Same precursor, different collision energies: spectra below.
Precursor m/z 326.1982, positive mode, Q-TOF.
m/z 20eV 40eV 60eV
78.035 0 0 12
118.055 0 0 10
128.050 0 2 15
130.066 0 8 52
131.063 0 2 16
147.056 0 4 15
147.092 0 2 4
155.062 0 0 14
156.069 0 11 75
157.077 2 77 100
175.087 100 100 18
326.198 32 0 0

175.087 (C10H11N2O+) is most intense at low collision energy but is overtaken by 157.077 (C10H9N2+) at high collision energy.
ADDUCT	[M+H]+
FORMULA	C18H23N5O
SMILES	Cc1cnn(C2CCN(C(=O)c3cccnc3N3CCCC3)C2)c1
